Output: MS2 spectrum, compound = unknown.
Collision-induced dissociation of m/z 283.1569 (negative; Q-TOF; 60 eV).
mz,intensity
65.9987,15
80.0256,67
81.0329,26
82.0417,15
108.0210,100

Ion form [M-H]-; neutral M computed as 283.1569 + 1.0073 = 284.1642.
Candidate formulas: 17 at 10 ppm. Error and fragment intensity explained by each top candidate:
C16H20N4O +1.6 ppm, 100%
C13H21FN4O2 -2.4 ppm, 100%
C14H25N2O2P -4.2 ppm, 100%
C15H25ClN2O -4.8 ppm, 100%
Rather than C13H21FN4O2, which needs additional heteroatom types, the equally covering C16H20N4O is selected (+1.6 ppm, RDBE 9).
Consistent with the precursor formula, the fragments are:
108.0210 C4H2N3O-, loss of C12H17N
82.0417 C3H4N3-, loss of C13H15NO
81.0329 C5H5O-, loss of C11H14N4
80.0256 C3H2N3-, loss of C13H17NO
Here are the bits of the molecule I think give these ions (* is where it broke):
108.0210 *C(=O)Cc1nc[nH]n1
82.0417 *Cc1nc[nH]n1
80.0256 *Cc1nc[nH]n1
Result: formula C16H20N4O, SMILES C(C(=O)N1CCCC1c1ccc(C)c(C)c1)c1nc[nH]n1
Because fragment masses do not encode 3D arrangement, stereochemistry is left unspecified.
